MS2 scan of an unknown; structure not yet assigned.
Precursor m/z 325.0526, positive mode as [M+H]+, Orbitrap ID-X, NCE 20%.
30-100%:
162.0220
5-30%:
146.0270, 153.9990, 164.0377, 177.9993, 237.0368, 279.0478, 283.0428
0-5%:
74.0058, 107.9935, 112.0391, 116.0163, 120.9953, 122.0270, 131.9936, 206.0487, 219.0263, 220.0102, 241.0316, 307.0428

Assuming [M+H]+, subtracting the adduct gives 325.0526 - 1.0073 = 324.0453 Da for the neutral.
Got 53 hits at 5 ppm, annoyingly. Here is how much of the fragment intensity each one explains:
C10H16N2O6S2 +1.1 ppm, 100%
C9H14FN4O4PS -1.3 ppm, 99%
C10H14ClFN4O3S -1.8 ppm, 94%
Result: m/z 107.9935 explained (C2H6NS2+, C10H16N2O6S2); not explained (C9H14FN4O4PS).
Fragment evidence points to C10H16N2O6S2; deviation +1.1 ppm, 4 rings plus double bonds.
Major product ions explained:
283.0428 C8H15N2O5S2+, loss of ketene (C2H2O)
279.0478 C9H15N2O4S2+, loss of formic acid (or H2O + CO) (CH2O2)
237.0368 C7H13N2O3S2+, loss of C3H4O3
164.0377 C5H10NO3S+, loss of C5H7NO3S
162.0220 C5H8NO3S+, loss of C5H9NO3S
Identity: N,N'-Diacetyl-L-cystine, C10H16N2O6S2, structure CC(=O)NC(CSSCC(NC(C)=O)C(=O)O)C(=O)O.
Assign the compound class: Carboxylic acids and derivatives / Amino acids, peptides, and analogues
